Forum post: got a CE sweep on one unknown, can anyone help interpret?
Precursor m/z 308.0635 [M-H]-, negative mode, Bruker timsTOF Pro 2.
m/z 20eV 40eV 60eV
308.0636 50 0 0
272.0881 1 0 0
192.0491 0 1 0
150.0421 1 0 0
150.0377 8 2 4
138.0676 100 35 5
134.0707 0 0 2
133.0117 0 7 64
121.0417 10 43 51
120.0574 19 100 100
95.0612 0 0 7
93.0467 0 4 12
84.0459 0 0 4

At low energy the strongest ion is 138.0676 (C6H8N3O-), but at high energy 120.0574 (C6H6N3-) outgrows it.
1. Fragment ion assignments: 138.0676 C6H8N3O-; 133.0117 C8H5S-; 120.0574 C6H6N3-; 93.0467 C5H5N2-
2. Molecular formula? C14H16ClN3OS
3. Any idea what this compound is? N-(2-chloro-4,5,6,7-tetrahydro-1-benzothiophen-4-yl)-3-(1H-imidazol-4-yl)propanamide
4. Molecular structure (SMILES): C1CCc2sc(Cl)cc2C1NC(=O)CCc1c[nH]cn1
